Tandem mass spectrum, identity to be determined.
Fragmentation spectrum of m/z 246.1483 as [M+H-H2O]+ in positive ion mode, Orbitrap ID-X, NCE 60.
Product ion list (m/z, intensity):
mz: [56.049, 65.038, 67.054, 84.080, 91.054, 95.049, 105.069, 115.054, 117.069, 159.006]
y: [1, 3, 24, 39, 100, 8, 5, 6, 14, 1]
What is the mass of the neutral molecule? 263.1521. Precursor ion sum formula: C15H20NO2+. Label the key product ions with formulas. 117.069 C9H9+; 115.054 C9H7+; 105.069 C8H9+; 95.049 C6H7O+; 91.054 C7H7+; 84.080 C5H10N+; 67.054 C5H7+; 65.038 C5H5+. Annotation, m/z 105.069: C8H9+. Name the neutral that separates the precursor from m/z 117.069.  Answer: C6H11NO2. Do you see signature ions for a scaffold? 91.054 = benzyl/tropylium. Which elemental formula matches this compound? C15H21NO3. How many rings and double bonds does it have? 6. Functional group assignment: carboxylic acid, alcohol, secondary amine, benzene ring. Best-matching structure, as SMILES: N(C(CO)Cc1ccccc1)C1(C(=O)O)CCCC1.
